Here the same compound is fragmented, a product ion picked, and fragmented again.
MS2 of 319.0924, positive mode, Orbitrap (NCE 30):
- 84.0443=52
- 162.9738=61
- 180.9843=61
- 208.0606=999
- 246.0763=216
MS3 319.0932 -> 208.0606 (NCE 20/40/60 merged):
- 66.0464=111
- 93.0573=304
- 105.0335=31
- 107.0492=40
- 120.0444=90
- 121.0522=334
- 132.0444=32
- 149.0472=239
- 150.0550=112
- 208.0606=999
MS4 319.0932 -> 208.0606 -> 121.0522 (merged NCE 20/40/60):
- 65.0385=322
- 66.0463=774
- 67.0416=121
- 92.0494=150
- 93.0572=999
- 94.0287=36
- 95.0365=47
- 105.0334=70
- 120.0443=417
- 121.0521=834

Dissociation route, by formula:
C15H15N2O6+ -(C5H5NO2)-> C10H10NO4+ -(C3H3O3)-> C7H7NO+
- Ionization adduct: [M+H]+
- Proposed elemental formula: C15H14N2O6
- Inferred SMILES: O=C(O)COc1cccc2c1CN(C1CCC(=O)NC1=O)C2=O
